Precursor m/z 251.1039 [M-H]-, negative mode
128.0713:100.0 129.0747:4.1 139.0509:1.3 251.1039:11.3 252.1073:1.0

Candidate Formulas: C12H16N2O4 (+0.7 ppm), C13H17FN2S (+6.1 ppm), C10H13FN6O (-9.2 ppm); 14 CHNOPSFCl formulas within 10 ppm
Formula: C12H16N2O4
Fragments: 128.0713 C6H10NO2-
Rdbe: 6
Smiles: C(=O)(O)C1(C)CCN(C(=O)Cc2cc(C)on2)C1
Instrument: Bruker timsTOF Pro 2
Collision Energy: 20 eV
Ccs: 168.1
